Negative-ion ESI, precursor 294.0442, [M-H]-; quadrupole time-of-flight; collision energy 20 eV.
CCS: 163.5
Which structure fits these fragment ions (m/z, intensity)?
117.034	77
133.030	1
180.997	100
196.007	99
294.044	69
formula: C13H13NO5S
smiles: O=C(O)C(NS(=O)(=O)c1cc2ccccc2o1)C1CC1
name: 2-(1-benzofuran-2-sulfonamido)-2-cyclopropylacetic acid
